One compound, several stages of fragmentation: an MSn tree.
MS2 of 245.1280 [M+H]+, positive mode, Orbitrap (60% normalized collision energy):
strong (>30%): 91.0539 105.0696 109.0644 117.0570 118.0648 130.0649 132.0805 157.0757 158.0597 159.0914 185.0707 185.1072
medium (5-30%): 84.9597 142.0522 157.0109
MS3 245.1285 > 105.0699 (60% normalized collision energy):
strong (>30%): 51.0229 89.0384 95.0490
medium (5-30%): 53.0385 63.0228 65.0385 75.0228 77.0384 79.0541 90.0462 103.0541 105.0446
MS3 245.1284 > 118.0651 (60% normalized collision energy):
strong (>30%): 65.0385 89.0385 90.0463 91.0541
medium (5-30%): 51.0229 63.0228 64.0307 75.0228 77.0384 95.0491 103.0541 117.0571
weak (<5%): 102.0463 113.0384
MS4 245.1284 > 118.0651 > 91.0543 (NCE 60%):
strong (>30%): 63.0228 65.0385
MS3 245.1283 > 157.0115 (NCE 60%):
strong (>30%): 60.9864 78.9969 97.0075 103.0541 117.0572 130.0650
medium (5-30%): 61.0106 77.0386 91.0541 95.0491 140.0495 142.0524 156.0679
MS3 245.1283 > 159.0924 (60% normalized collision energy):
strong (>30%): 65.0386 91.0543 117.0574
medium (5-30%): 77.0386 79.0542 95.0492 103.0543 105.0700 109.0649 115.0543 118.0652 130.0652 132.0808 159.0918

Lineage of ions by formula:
C14H17N2O2+ -(C4H6O2)-> C10H11N2+
State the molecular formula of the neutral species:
C14H16N2O2
Give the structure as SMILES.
Cc1ccc(-n2ncc(C(=O)O)c2C(C)C)cc1
